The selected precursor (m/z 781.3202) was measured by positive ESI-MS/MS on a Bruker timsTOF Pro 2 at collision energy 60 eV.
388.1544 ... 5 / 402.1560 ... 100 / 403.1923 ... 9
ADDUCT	[2M+Na]+
FORMULA	C20H21N5O3
